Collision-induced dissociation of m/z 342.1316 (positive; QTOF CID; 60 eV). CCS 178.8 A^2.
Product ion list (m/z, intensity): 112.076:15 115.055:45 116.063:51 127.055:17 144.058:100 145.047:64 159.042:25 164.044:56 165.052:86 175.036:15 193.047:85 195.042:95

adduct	[M+H]+
formula	C17H18F3NO3
groups	carboxylic acid; amide; benzene ring; piperidine; trifluoromethyl
smiles	O=C(O)C1CCN(C(=O)C2CC2c2cccc(C(F)(F)F)c2)CC1
